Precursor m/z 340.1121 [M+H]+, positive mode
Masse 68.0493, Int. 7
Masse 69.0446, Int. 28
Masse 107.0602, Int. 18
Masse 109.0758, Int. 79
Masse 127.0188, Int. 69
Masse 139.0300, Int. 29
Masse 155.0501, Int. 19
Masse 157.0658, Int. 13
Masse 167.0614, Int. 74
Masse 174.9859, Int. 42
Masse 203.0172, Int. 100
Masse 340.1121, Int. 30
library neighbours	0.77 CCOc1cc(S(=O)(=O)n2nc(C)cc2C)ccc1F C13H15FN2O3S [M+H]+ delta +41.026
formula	C15H18FN3O3S
fragments	203.0172 C8H8FO3S+, 174.9859 C6H4FO3S+, 109.0758 C6H9N2+, 107.0602 C6H7N2+, 69.0446 C3H5N2+
groups	sulfonamide, benzene ring, imidazole, aryl fluoride
smiles	CCOc1ccc(S(=O)(=O)N2CC(Cn3ccnc3)C2)cc1F
instrument	Orbitrap ID-X
collision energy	NCE 45
